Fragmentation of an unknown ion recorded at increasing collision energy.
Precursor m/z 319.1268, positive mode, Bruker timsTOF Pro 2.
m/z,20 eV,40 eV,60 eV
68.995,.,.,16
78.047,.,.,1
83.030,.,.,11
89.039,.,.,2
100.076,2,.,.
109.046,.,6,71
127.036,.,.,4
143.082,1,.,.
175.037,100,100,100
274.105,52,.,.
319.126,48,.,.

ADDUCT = [M+H]+
FORMULA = C14H17F3N2O3
SMILES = CC1OCCN(Cc2ccc(OC(F)(F)F)cc2)C1C(N)=O
